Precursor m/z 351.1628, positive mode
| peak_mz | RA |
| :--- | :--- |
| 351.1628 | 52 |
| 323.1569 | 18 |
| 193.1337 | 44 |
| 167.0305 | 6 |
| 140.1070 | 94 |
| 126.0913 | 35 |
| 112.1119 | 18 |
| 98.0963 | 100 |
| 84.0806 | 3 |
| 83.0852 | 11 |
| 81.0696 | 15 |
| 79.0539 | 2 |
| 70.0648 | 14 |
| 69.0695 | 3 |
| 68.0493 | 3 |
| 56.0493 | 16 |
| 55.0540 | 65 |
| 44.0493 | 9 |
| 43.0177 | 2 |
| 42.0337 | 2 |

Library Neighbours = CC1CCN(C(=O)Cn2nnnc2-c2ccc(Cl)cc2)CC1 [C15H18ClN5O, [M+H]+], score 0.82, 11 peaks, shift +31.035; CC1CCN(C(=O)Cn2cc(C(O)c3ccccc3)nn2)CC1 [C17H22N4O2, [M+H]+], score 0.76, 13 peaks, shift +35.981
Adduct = [M+H]+
Candidate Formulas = C17H20F2N4O2 (+0.3 ppm), C9H22ClF3N8O (-0.6 ppm), C14H24ClF5N2 (+2.0 ppm), C9H24F2N6O4S (+2.1 ppm), C12H20F6N4O (+4.0 ppm); 32 CHNOPSFCl formulas within 5 ppm
Formula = C17H20F2N4O2
Fragments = 140.1070 C8H14NO+, 98.0963 C6H12N+, 55.0540 C4H7+
Smiles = CC1CCCCN1C(=O)Cn1cc(COc2cc(F)cc(F)c2)nn1
Instrument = Orbitrap ID-X
Collision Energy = NCE 15/20/30/60 merged
